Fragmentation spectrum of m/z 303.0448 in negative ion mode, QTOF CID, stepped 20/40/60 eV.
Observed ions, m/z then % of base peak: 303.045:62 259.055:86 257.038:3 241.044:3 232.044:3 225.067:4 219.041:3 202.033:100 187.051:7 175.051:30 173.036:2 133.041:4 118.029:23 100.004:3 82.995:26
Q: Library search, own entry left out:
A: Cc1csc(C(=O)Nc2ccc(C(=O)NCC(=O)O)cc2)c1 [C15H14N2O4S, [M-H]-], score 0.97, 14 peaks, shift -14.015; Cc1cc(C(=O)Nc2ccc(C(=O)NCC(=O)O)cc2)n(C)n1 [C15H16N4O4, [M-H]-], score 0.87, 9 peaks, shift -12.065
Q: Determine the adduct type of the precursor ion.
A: [M-H]-
Q: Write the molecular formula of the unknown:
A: C14H12N2O4S
Q: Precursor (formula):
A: C14H11N2O4S-
Q: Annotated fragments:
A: 259.055 C13H11N2O2S-; 202.033 C11H8NOS-; 175.051 C9H7N2O2-; 118.029 C7H4NO-; 82.995 C4H3S-
Q: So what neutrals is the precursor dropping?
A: CO2 (carbon dioxide) to 259.055
Q: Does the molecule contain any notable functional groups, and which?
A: carboxylic acid, amide, benzene ring, thiophene
Q: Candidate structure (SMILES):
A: O=C(O)CNC(=O)c1ccc(NC(=O)c2cccs2)cc1
Q: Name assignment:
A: 2-{[4-(thiophene-2-amido)phenyl]formamido}acetic acid
